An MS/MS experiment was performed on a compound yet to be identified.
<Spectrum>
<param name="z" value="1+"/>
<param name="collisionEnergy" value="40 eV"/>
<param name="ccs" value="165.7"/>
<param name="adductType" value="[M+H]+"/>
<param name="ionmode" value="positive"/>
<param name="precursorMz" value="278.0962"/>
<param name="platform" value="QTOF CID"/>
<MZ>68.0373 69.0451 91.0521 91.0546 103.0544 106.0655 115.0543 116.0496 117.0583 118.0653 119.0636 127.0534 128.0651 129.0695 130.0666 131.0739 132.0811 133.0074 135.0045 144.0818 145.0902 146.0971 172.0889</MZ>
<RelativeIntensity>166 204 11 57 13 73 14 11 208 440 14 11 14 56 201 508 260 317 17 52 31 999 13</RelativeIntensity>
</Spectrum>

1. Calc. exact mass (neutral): 277.0885
2. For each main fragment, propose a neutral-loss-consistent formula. 146.0971 C10H12N+, 133.0074 C3H5N2O2S+, 132.0811 C9H10N+, 131.0739 C9H9N+, 118.0653 C8H8N+
3. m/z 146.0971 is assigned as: C10H12N+
4. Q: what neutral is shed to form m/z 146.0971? C3H4N2O2S
5. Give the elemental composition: C13H15N3O2S
6. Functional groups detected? aniline nitrogen; sulfonamide; benzene ring; pyrazole
7. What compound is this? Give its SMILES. CC1Cc2ccccc2N(S(=O)(=O)c2cn[nH]c2)C1
